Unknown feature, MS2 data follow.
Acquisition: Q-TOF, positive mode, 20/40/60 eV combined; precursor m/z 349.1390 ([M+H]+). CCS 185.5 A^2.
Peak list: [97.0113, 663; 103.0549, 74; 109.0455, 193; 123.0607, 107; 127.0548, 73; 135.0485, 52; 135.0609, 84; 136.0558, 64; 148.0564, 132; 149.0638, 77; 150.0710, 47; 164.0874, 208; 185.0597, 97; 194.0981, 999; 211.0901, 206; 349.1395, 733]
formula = C18H21FN2O2S
smiles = CN(Cc1ccsc1)C(=O)CN1CCOC(c2ccc(F)cc2)C1
